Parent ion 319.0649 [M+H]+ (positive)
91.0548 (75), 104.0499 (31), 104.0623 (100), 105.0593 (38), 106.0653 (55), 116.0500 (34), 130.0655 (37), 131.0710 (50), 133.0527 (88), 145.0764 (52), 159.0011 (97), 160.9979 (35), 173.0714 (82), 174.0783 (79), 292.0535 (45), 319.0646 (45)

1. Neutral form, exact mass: 318.0571
2. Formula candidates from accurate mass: C16H12ClFN2O2 (+1.5 ppm), C11H12ClF5N2O (+5.6 ppm), C9H17ClFN2O5P (+9.0 ppm); 76 CHNOPSFCl formulas within 10 ppm
3. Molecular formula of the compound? C16H12ClFN2O2
4. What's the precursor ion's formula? C16H13ClFN2O2+
5. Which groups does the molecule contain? amide; nitrile; benzene ring; aryl fluoride; aryl chloride
6. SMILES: N#CCc1ccc(NC(=O)COc2ccc(F)cc2Cl)cc1
7. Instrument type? Bruker timsTOF Pro 2
8. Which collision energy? 20/40/60 eV combined
9. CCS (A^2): 177.8
